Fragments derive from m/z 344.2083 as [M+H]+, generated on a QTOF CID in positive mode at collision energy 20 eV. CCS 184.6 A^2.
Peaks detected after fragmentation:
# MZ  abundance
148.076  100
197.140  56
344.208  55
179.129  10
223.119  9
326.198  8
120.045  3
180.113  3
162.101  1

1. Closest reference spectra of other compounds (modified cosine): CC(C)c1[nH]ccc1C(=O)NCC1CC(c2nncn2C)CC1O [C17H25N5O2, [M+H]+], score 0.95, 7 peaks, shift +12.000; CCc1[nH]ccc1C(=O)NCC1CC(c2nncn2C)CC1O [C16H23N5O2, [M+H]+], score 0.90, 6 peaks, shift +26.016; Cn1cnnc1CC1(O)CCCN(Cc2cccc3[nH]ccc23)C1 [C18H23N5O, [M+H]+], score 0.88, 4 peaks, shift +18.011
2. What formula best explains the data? C18H25N5O2
3. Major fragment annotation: 326.198 C18H24N5O+, 223.119 C10H15N4O2+, 197.140 C9H17N4O+, 180.113 C9H14N3O+, 179.129 C9H15N4+, 148.076 C9H10NO+, 120.045 C7H6NO+
4. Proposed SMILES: Cn1cnnc1C1CC(O)C(CNC(=O)c2cc[nH]c2C2CCC2)C1
